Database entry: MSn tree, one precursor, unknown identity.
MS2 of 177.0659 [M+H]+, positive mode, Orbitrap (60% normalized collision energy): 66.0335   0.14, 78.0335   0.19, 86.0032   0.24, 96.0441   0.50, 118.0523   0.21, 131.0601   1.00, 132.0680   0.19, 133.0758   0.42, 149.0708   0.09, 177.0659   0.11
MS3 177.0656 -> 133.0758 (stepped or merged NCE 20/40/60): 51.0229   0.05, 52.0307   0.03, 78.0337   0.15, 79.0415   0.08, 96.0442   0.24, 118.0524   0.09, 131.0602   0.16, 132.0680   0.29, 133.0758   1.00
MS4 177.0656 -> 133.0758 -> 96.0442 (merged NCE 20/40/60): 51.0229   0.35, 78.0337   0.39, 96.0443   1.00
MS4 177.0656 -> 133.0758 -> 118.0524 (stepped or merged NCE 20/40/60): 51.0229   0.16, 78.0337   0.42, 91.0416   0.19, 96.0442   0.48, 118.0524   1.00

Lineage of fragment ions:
C9H9N2O2+ -(CO2)-> C8H9N2+ -(CH3)-> C7H6N2+
Q: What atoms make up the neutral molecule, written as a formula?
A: C9H8N2O2
Q: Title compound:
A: 3-METHYLIMIDAZO[1,2-A]PYRIDINE-7-CARBOXYLIC ACID
Q: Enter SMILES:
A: Cc1cnc2cc(C(=O)O)ccn12
